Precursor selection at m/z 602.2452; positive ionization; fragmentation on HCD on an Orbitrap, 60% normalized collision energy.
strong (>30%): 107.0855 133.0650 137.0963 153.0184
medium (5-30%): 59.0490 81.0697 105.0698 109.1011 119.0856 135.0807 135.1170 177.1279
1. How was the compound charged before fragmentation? [M+NH4]+
2. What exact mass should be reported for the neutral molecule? 584.2105
3. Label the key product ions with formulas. 153.0184 C7H5O4+, 133.0650 C9H9O+, 107.0855 C8H11+
4. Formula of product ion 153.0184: C7H5O4+
5. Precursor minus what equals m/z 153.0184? C20H35NO10
6. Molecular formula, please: C27H36O14
7. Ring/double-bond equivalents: 10
8. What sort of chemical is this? Benzoic acids and derivatives
9. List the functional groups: ester, ketone, phenol, alcohol, glycoside, benzene ring
10. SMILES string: CC(C)(O)C=C1C(=O)C(C)(C)C(=O)C(C)(C)C1(O)OC1OC(COC(=O)c2cc(O)c(O)c(O)c2)C(O)C(O)C1O
